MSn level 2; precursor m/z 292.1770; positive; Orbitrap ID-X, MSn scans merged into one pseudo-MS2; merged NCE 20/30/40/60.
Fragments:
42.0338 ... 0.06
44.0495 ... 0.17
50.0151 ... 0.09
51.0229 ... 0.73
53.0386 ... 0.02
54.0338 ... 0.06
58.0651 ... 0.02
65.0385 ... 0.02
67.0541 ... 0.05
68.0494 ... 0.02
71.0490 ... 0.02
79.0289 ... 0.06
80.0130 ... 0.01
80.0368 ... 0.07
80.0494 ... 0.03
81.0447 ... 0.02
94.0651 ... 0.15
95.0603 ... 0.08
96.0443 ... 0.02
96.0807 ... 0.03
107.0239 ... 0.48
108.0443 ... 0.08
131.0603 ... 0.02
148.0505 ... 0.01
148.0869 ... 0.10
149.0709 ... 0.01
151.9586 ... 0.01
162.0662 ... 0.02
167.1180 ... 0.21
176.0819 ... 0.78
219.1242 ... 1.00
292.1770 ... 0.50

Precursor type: [M+H]+
State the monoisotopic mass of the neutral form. 291.1695
What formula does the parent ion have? C14H22N5O2+
Assigned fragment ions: 219.1242 C11H15N4O+; 176.0819 C9H10N3O+; 167.1180 C9H15N2O+; 107.0239 C5H3N2O+; 51.0229 C4H3+
Suggest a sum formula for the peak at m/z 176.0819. C9H10N3O+
What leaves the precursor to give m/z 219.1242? C3H7NO
Molecular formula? C14H21N5O2
Proposed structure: CN(C)C(=O)CN1CCC(NC(=O)c2ccnnc2)CC1
